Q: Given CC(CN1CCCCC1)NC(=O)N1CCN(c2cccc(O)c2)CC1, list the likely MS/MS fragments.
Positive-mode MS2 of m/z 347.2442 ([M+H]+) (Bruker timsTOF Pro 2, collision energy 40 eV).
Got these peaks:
{"mz_array": [113.071, 126.128, 127.087, 136.076, 162.092, 163.089, 169.134, 179.118, 193.096, 204.113, 205.098, 262.156], "intensity_array": [83, 363, 94, 43, 67, 24, 1000, 24, 23, 57, 69, 611], "ann": ["C5H9N2O+", "C8H16N+", "C6H11N2O+", "C8H10NO+", "C10H12NO+", "", "C9H17N2O+", "C10H15N2O+", "C10H13N2O2+", "C11H14N3O+", "C11H13N2O2+", "C14H20N3O2+"]}
CCS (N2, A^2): 192.4
